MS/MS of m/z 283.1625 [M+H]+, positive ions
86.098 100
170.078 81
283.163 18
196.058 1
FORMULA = C15H20F2N2O
FRAGMENTS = 170.078 C9H10F2N+, 86.098 C5H12N+
GROUPS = amide; primary amine; benzene ring; aryl fluoride
SMILES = CC(C)(C)C(N)C(=O)N1CCc2c(F)ccc(F)c2C1
INSTRUMENT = Bruker timsTOF Pro 2
COLLISION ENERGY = 20 eV
CCS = 166.9
